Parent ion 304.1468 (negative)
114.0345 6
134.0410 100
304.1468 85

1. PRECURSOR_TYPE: [M-H]-
2. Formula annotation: C16H20FN3O2
3. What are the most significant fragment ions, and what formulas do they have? 134.0410 C8H5FN-; 114.0345 C8H4N-
4. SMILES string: O=C(NCCCN1CCOCC1)c1cc2cc(F)ccc2[nH]1
5. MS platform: Orbitrap ID-X
6. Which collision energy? merged NCE 20/45/60
